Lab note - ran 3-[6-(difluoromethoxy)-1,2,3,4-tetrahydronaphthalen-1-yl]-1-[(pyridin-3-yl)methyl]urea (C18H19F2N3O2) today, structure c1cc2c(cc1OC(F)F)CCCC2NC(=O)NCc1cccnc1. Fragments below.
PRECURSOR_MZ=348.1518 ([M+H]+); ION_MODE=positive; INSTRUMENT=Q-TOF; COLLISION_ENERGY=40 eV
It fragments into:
Big peaks, above 30% of base peak: 135.056 [C7H7N2O+]
Mid-size peaks, 5-30%: 146.097 [C10H12N+] / 280.145 [C17H18N3O+] / 197.078 [C11H11F2O+] / 263.118 [C17H15N2O+] / 129.070 [C10H9+] / 220.112 / 208.113 / 237.138 / 238.127 / 92.050 [C6H6N+] / 93.057 [C6H7N+] / 109.076 [C6H9N2+]
Small peaks, below 5%: 128.062 / 236.131 / 147.081 [C10H11O+] / 152.082 [C7H10N3O+] / 149.076 [C10H10F+] / 279.136 [C17H17N3O+] / 205.089
CCS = 171.2
